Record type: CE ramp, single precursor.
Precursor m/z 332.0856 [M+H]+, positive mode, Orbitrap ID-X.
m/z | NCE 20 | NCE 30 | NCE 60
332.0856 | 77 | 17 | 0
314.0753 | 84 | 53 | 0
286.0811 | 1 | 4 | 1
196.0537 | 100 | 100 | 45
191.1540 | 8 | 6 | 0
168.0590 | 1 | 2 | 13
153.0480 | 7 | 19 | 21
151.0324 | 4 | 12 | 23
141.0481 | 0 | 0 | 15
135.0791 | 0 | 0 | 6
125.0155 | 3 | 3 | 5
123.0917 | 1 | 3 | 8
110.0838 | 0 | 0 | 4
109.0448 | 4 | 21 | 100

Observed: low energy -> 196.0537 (C8H10N3OS+) base peak; high energy -> 109.0448 (C7H6F+) base peak.
Q: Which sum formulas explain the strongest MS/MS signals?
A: 314.0753 C16H13FN3OS+, 196.0537 C8H10N3OS+, 168.0590 C7H10N3S+, 153.0480 C7H9N2S+, 151.0324 C7H7N2S+, 109.0448 C7H6F+
Q: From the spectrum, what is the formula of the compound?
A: C16H14FN3O2S
Q: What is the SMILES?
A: Cc1nc2scc(C)n2c(=O)c1NC(=O)Cc1ccc(F)cc1
